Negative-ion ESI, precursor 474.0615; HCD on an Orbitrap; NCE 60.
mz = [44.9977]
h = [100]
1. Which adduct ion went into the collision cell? [M+HCOO]-
2. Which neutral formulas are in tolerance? C18H21FNO4PS2 (-0.2 ppm), C17H15ClF3N5OS (-1.2 ppm), C10H20ClF3N5O4PS (+4.4 ppm); 137 CHNOPSFCl formulas within 5 ppm
3. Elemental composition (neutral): C17H15ClF3N5OS
4. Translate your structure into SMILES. O=C(c1ccc(C(F)(F)F)s1)N1CCCN(c2nnc3ccc(Cl)cn23)CC1
5. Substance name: 1-{6-CHLORO-[1,2,4]TRIAZOLO[4,3-A]PYRIDIN-3-YL}-4-[5-(TRIFLUOROMETHYL)THIOPHENE-2-CARBONYL]-1,4-DIAZEPANE
